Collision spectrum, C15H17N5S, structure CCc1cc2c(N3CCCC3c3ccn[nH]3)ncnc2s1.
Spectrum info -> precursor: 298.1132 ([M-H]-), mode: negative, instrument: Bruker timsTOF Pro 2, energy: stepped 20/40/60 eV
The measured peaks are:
Strong, above 30% of base peak at m/z 107.062, 178.045, 298.114.
Medium, 5-30% at m/z 119.062, 162.013, 163.021.
